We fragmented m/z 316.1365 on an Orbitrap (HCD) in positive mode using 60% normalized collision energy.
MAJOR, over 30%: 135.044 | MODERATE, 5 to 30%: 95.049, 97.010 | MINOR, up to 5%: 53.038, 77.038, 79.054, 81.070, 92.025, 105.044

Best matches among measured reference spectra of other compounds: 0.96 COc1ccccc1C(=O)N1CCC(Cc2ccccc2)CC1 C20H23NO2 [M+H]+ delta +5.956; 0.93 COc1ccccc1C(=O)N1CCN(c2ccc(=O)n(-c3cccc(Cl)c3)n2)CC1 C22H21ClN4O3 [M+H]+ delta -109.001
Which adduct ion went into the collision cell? [M+H]+
Which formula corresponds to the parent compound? C18H21NO2S
Characteristic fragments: 135.044 = methylenedioxybenzyl or methoxybenzoyl, 77.038 = phenyl
SMILES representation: c1(C(=O)NCC2(c3ccsc3)CCCC2)ccccc1OC
